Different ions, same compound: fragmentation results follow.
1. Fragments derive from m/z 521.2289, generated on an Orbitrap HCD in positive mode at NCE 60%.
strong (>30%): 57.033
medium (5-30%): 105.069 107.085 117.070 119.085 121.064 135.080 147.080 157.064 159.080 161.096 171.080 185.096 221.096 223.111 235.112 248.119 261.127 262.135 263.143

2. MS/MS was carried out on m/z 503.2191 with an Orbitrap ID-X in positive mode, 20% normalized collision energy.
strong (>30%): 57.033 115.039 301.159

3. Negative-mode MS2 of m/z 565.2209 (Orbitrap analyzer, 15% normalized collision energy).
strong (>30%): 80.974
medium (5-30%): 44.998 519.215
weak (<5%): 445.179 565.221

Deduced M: 520.2216 from 521.2289 as [M+H]+; 520.2224 from 503.2191 as [M+H-H2O]+; 520.2227 from 565.2209 as [M+HCOO]-.
formula	C28H37ClO7
fragments	from the [M+HCOO]- precursor, 519.215 C28H36ClO7-; 44.998 CHO2-
smiles	C1(=O)C=CC2(C)C(=C1)CCC1C3CC(C)C(OC(=O)CC)(C(=O)COC(=O)CC)C3(C)CC(O)C12Cl
name	Beclomethasone dipropionate
